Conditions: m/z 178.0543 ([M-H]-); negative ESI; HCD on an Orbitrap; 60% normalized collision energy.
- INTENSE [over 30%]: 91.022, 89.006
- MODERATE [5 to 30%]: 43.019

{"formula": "C6H13NO3S", "precursor_ion": "C6H12NO3S-", "fragments": "91.022 C3H7OS-, 89.006 C3H5OS-, 43.019 C2H3O-", "class": "Carboxylic acids and derivatives / Amino acids, peptides, and analogues", "name": "Fudosteine", "smiles": "NC(CSCCCO)C(=O)O"}
